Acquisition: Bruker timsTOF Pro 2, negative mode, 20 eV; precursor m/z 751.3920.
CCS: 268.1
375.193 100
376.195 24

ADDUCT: [2M-H]-
FORMULA: C20H28N2O5
PRECURSOR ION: C40H55N4O10-
FRAGMENTS: 375.193 C20H27N2O5-
